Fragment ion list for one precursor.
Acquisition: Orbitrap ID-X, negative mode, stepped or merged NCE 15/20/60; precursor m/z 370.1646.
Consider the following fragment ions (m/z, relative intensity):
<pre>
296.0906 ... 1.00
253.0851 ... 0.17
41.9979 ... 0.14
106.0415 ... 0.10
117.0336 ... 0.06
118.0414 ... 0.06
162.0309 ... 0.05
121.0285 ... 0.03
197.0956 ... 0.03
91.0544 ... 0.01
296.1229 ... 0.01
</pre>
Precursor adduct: [M-H]-. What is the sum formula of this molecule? C21H25NO5. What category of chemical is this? Amino acids, peptides, and analogues. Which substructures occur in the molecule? carboxylic acid; carbamate; benzene ring. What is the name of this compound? Boc-Tyr(Bzl)-OH. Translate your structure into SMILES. CC(C)(C)OC(=O)NC(Cc1ccc(OCc2ccccc2)cc1)C(=O)O.
